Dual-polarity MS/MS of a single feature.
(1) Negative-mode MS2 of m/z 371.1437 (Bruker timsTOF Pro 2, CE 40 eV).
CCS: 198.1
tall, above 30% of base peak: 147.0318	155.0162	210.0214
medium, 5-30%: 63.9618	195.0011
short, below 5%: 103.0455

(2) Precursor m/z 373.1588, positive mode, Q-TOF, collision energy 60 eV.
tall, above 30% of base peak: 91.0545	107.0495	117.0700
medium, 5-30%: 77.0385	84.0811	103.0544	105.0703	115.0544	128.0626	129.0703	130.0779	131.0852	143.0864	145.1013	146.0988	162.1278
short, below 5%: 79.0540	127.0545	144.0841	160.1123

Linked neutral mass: 372.1510 from 371.1437 as [M-H]-, 372.1515 from 373.1588 as [M+H]+
Q: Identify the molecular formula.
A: C20H24N2O3S
Q: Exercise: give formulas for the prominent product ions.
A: from the [M-H]- precursor, 210.0214 C9H8NO3S-, 155.0162 C7H7O2S-, 63.9618 O2S-
Q: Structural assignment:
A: CS(=O)(=O)c1ccc(CNC(=O)N2CCC(c3ccccc3)CC2)cc1
